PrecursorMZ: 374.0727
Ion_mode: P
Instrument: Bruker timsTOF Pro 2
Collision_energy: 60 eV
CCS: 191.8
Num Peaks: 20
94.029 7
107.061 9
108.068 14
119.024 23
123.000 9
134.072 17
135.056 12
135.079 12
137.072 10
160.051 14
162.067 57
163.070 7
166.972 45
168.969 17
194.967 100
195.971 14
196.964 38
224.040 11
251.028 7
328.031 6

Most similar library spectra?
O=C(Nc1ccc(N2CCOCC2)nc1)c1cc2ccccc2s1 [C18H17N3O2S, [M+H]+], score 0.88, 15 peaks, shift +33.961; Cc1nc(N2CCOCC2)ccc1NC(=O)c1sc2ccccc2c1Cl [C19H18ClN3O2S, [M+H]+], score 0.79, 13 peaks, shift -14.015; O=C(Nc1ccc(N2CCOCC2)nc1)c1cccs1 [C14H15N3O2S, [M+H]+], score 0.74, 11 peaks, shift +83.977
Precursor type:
[M+H]+
Possible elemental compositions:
C9H18F3NO9S (0.0 ppm), C18H16ClN3O2S (+0.7 ppm), C13H8FN9O4 (-7.8 ppm), C9H19ClF3N3O5S (-8.5 ppm); 148 CHNOPSFCl formulas within 10 ppm
Give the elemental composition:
C18H16ClN3O2S
Which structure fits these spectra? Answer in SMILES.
Clc1c(C(=O)Nc2ccc(N3CCOCC3)nc2)sc2ccccc12
